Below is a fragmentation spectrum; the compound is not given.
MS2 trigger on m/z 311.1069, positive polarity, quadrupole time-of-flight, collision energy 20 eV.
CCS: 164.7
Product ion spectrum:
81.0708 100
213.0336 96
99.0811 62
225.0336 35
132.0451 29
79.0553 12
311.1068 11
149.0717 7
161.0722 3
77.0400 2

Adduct [M+H]+ -> M = 311.1069 - 1.0073 = 310.0996 Da
55 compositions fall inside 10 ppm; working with C14H18N2O4S (+2.9 ppm; RDBE 7).
Working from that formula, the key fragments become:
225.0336 C9H9N2O3S+, loss of C5H10O
213.0336 C8H9N2O3S+, loss of C6H10O
132.0451 C8H6NO+, loss of C6H13NO3S
99.0811 C6H11O+, loss of C8H8N2O3S
81.0708 C6H9+, loss of C8H10N2O4S
79.0553 C6H7+, loss of C8H12N2O4S
Match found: C14H18N2O4S / O=S(=O)(Cc1noc2ccccc12)NC1CCCOCC1
